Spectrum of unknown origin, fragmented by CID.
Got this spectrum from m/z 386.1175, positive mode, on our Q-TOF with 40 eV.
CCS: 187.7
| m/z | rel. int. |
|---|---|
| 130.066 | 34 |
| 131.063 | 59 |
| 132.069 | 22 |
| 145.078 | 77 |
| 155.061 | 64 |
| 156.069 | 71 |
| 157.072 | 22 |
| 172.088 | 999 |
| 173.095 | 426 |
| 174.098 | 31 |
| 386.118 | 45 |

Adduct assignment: [M+H]+. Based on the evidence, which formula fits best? C19H19N3O4S. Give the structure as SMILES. COC(=O)Cc1ccc(S(=O)(=O)Nc2cc(C)nn2-c2ccccc2)cc1. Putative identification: methyl 2-{4-[(3-methyl-1-phenyl-1H-pyrazol-5-yl)sulfamoyl]phenyl}acetate.
